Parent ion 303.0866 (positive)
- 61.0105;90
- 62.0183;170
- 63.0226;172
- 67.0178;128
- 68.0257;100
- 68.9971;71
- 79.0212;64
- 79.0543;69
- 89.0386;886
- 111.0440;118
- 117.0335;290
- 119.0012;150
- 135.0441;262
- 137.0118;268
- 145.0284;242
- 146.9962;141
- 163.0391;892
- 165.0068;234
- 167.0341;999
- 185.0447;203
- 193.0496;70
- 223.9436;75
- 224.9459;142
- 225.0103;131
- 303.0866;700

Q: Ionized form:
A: [M+H]+
Q: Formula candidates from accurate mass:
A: C8H16ClFN4O5 (0.0 ppm), C16H14O6 (+0.9 ppm), C10H20Cl2N2O4 (-2.3 ppm), C13H15FO7 (-2.8 ppm), C8H12FN8O2P (-3.8 ppm); 28 CHNOPSFCl formulas within 5 ppm
Q: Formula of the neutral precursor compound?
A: C16H14O6
Q: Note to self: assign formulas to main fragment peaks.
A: 167.0341 C8H7O4+, 163.0391 C9H7O3+, 135.0441 C8H7O2+, 117.0335 C8H5O+, 89.0386 C7H5+
Q: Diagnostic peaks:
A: 135.0441 = methylenedioxybenzyl or methoxybenzoyl
Q: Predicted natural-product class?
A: Shikimates and Phenylpropanoids / Flavonoids
Q: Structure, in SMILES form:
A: COc1cc(O)c2c(c1)OC(c1cc(O)cc(O)c1)CC2=O
Q: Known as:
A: Blumeatin
Q: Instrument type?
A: Orbitrap ID-X, MSn scans merged into one pseudo-MS2
Q: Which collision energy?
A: NCE 20/30/40/60 merged
